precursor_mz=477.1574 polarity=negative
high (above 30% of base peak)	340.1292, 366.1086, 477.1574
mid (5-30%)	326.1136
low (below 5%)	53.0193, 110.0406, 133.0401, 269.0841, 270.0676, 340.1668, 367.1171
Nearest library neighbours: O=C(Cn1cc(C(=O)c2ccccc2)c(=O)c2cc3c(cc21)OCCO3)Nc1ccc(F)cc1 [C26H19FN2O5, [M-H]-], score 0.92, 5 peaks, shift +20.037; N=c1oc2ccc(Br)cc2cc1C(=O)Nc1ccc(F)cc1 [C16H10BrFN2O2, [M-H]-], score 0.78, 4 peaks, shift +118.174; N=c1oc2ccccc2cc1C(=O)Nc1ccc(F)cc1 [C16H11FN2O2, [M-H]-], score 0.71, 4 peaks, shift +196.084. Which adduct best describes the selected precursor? [M-H]-. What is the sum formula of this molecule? C25H23FN4O5. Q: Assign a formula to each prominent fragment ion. 366.1086 C19H16N3O5-; 340.1292 C18H18N3O4-; 326.1136 C17H16N3O4-. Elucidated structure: COc1ccc(CCn2c(=O)c3ncccc3n(CC(=O)Nc3ccc(F)cc3)c2=O)cc1OC. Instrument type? Orbitrap ID-X. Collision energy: 20% (normalized).
